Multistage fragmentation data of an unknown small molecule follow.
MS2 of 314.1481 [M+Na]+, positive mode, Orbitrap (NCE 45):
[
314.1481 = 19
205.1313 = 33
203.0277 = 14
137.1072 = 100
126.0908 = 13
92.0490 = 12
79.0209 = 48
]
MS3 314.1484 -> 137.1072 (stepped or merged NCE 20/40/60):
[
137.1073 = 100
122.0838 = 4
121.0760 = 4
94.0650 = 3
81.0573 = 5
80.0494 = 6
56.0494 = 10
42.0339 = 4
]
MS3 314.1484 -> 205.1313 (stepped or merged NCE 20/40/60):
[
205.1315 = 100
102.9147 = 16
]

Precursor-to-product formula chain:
C15H21N3NaO3+ -(C7H8NNaO3)-> C8H13N2+
C15H21N3NaO3+ -(C5H3NO2)-> C10H18N2NaO+
FORMULA: C15H21N3O3
SMILES: CC(=O)N(CC1CCCN1C(=O)Cc1ccon1)C1CC1
